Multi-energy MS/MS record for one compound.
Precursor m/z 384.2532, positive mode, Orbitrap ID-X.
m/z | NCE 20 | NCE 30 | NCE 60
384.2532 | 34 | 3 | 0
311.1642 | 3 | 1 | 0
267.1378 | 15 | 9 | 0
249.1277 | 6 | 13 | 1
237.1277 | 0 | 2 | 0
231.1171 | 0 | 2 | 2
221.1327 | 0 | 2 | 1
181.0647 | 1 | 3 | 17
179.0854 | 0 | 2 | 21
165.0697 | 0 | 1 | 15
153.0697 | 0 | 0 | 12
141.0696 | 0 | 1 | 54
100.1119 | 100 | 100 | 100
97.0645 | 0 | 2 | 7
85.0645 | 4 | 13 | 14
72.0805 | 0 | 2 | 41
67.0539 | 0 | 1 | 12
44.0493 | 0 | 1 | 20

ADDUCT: [M+H]+
FRAGMENTS: 267.1378 C18H19O2+, 249.1277 C18H17O+, 181.0647 C13H9O+, 179.0854 C14H11+, 165.0697 C13H9+, 153.0697 C12H9+, 141.0696 C11H9+, 100.1119 C6H14N+
FORMULA: C24H33NO3
CLASS: Benzenoids > Naphthalenes
SMILES: CCN(CC)CCOC(=O)C(Cc1cccc2ccccc12)CC1CCCO1
